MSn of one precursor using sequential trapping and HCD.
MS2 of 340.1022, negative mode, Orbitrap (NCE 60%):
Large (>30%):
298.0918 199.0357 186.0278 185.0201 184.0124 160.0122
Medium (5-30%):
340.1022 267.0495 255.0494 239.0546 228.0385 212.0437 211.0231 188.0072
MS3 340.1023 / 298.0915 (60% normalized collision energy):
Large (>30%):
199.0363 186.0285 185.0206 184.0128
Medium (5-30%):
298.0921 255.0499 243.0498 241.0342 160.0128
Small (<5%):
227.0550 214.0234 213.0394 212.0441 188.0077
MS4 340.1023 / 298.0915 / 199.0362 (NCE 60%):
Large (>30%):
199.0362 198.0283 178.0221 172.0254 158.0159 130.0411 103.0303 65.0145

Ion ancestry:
C14H13F3N5O2-, minus C2H2O gives C12H11F3N5O-
Question: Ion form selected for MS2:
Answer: [M-H]-
Question: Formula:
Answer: C14H14F3N5O2
Question: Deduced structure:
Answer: CC(=O)N1CCN(C(=O)c2cncc3[nH]c(C(F)(F)F)nc23)CC1
